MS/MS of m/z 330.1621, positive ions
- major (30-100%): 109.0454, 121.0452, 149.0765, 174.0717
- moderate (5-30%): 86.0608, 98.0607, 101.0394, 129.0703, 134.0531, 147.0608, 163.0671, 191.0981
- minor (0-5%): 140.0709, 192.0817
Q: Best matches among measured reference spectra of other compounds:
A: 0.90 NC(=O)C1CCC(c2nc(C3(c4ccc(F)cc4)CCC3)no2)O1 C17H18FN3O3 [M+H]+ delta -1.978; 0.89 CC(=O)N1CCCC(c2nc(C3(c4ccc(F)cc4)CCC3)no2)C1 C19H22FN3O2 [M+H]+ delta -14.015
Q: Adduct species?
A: [M+H]+
Q: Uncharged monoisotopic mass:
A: 329.1540
Q: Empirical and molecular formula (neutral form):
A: C18H20FN3O2
Q: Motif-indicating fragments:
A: 109.0454 = fluorobenzyl
Q: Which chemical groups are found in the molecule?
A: lactam; benzene ring; aryl fluoride
Q: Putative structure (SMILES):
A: O=C1CCCN1CCc1nc(C2(c3ccc(F)cc3)CCC2)no1
Q: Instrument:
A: Bruker timsTOF Pro 2
Q: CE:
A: 40 eV
Q: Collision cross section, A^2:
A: 175.3
